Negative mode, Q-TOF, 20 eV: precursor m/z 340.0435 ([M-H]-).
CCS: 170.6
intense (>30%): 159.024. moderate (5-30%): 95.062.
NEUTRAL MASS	341.0504
FORMULA	C13H15N3O4S2
GROUPS	carboxylic acid; sulfonamide; thiophene; pyrazole
SMILES	Cc1c(S(=O)(=O)N2CCc3sccc3C2C(=O)O)cnn1C
